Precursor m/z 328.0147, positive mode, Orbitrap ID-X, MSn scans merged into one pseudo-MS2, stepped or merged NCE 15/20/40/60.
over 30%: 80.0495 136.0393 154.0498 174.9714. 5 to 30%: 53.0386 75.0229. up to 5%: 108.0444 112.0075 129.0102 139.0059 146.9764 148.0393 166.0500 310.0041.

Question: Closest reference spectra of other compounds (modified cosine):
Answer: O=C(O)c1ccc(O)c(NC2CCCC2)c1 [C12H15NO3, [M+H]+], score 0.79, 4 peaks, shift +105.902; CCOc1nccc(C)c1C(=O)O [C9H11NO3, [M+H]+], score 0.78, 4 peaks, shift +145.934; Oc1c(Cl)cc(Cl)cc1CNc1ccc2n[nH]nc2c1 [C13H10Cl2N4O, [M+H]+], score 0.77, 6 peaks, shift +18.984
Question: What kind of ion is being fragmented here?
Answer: [M+H]+
Question: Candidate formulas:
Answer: C9H4F2N7O3P (-2.2 ppm), C14H11Cl2NO4 (+2.8 ppm), C18H5ClF3N (+3.6 ppm); 50 CHNOPSFCl formulas within 5 ppm
Question: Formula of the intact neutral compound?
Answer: C14H11Cl2NO4
Question: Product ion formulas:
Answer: 174.9714 C7H5Cl2O+; 154.0498 C7H8NO3+; 136.0393 C7H6NO2+
Question: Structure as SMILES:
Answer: c1(Cl)cc(Cl)c(O)c(CNc2ccc(C(=O)O)c(O)c2)c1
